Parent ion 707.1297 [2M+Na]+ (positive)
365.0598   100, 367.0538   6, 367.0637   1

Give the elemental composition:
C17H15ClN4S
Instrument:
Bruker timsTOF Pro 2
CE:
20 eV
CCS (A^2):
260.6
